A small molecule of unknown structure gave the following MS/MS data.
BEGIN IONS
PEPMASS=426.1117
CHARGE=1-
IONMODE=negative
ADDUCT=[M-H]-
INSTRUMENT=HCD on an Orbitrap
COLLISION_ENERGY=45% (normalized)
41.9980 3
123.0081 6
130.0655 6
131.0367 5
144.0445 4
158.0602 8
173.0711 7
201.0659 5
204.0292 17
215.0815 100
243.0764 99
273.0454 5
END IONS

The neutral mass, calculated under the [M-H]- assumption, is 426.1117 + 1.0073 = 427.1190 Da.
Mass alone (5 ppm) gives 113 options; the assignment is C21H21N3O5S, error -2.8 ppm, RDBE 13.
Formulas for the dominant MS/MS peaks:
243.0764 C13H11N2O3-, loss of C8H9NO2S
215.0815 C12H11N2O2-, loss of C9H9NO3S
201.0659 C11H9N2O2-, loss of C10H11NO3S
173.0711 C10H9N2O-, loss of C11H11NO4S
41.9980 CNO-, loss of C20H20N2O4S; cyanate
Likely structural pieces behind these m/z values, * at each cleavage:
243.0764 *c1cc(-c2c(C)noc2NC(C)=O)ccc1OC
215.0815 *c1ccc(-c2c(C)noc2NC(C)=O)cc1*
201.0659 *Nc1onc(C)c1-c1ccc(OC)c(*)c1
Compound: N-{4-[3-(2,3-DIHYDRO-1H-INDOLE-1-SULFONYL)-4-METHOXYPHENYL]-3-METHYL-1,2-OXAZOL-5-YL}ACETAMIDE. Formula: C21H21N3O5S. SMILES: COc1ccc(-c2c(C)noc2NC(C)=O)cc1S(=O)(=O)N1CCc2ccccc21.
